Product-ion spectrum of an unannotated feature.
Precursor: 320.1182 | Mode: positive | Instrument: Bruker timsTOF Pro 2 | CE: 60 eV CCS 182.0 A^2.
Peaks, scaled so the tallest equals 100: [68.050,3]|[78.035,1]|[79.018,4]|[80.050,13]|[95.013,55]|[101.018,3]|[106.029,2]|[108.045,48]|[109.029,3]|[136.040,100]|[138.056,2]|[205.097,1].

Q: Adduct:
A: [M+H]+
Q: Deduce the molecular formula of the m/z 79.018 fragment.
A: C5H3O+
Q: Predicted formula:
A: C14H17N5O2S
Q: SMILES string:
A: Cc1nsc(N2CCN(C(=O)c3ccc(=O)n(C)c3)CC2)n1
